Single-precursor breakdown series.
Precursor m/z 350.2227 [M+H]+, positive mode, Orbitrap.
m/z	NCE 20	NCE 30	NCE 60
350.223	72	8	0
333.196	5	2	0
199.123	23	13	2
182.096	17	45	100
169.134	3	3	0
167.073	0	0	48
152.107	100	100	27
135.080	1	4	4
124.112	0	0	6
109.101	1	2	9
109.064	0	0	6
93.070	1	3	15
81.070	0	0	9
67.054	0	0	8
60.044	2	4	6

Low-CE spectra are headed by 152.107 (C9H14NO+); high-CE spectra are headed by 182.096 (C13H12N+).
1. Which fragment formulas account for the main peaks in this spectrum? 199.123 C13H15N2+, 182.096 C13H12N+, 167.073 C12H9N+, 152.107 C9H14NO+, 93.070 C7H9+
2. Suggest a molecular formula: C22H27N3O
3. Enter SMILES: CC(NC(=O)CC1CC2CCC(C1)N2)c1ccc(-c2ccncc2)cc1
